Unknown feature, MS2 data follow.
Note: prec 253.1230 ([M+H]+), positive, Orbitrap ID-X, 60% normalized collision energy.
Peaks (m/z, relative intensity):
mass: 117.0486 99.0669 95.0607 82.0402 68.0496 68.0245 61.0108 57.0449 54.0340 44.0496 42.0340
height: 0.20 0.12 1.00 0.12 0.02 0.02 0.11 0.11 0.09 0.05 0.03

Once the [M+H]+ adduct is accounted for, M = 253.1230 - 1.0073 = 252.1157 Da.
Tolerance 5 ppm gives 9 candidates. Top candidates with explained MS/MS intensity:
C10H16N6S 0.0 ppm, 100%
C9H18ClFN4O +1.6 ppm, 22%
C8H18FN4O2P +2.3 ppm, 83%
C7H14F2N6O2 +4.3 ppm, 83%
C7H17FN6OS -4.5 ppm, 100%
Equal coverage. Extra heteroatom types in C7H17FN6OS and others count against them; C10H16N6S stands (0.0 ppm, RDBE 6).
Sub-formulas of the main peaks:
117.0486 C4H9N2S+, loss of C6H8N4
99.0669 C3H7N4+, loss of C7H10N2S
95.0607 C5H7N2+, loss of C5H10N4S
82.0402 C3H4N3+, loss of C7H13N3S
61.0108 C2H5S+, loss of C8H12N6
57.0449 C2H5N2+, loss of C8H12N4S
54.0340 C3H4N+, loss of C7H13N5S
44.0496 C2H6N+, loss of C8H11N5S
42.0340 C2H4N+, loss of C8H13N5S
Answer: cimetidine; C10H16N6S; CN=C(NC#N)NCCSCc1nc[nH]c1C
